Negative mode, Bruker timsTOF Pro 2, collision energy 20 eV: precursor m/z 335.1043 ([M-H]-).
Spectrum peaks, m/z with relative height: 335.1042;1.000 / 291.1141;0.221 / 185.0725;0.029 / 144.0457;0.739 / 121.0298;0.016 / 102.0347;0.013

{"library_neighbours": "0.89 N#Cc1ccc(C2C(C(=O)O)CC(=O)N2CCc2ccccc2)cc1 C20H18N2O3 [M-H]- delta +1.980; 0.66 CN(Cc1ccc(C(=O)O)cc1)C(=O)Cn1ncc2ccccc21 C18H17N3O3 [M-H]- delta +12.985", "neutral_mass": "336.1110", "candidate_formulas": "C19H16N2O4 (+1.7 ppm), C11H20N4O6S (+3.6 ppm), C14H16F4N2O3 (+5.6 ppm), C12H24F3O3PS (-6.0 ppm), C9H17ClF4N6O (+8.1 ppm); 78 CHNOPSFCl formulas within 10 ppm", "formula": "C19H16N2O4", "precursor_ion": "C19H15N2O4-", "fragments": "291.1141 C18H15N2O2-, 144.0457 C9H6NO-", "neutral_losses": "CO2 (carbon dioxide) to 291.1141", "smiles": "CC(NC(=O)c1cccc(C(=O)O)c1)c1ncc(-c2ccccc2)o1"}
